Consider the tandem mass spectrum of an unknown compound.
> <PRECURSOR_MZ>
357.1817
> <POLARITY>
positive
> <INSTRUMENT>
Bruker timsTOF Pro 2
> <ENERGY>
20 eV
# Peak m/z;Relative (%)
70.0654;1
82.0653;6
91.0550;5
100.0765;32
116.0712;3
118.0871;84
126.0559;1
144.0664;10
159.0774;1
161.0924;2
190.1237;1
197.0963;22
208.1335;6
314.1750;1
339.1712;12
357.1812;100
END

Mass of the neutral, [M+H]+ basis: 357.1817 - 1.0073 = 356.1744 Da
There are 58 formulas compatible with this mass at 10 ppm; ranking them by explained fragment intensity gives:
C20H24N2O4 +2.3 ppm, 100%
C11H26FN6O4P +2.0 ppm, 97%
C10H22F2N8O4 +3.4 ppm, 97%
C10H25FN8O3S -2.8 ppm, 96%
Fragment-based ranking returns C20H24N2O4; error = +2.3 ppm, RDBE = 10.
Breaking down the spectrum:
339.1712 C20H23N2O3+, loss of water (H2O)
197.0963 C14H13O+, loss of C6H12N2O3
144.0664 C6H10NO3+, loss of C14H15NO
118.0871 C5H12NO2+, loss of C15H13NO2
100.0765 C5H10NO+, loss of C15H15NO3
Possible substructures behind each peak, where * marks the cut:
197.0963 *Cc1cccc(OCc2ccccc2)c1
144.0664 *C(=O)N1CCC(O)(CO)C1
118.0871 *N1CCC(O)(CO)C1
Verdict: N-{[3-(benzyloxy)phenyl]methyl}-3-hydroxy-3-(hydroxymethyl)pyrrolidine-1-carboxamide, formula C20H24N2O4, SMILES O=C(NCc1cccc(OCc2ccccc2)c1)N1CCC(O)(CO)C1.
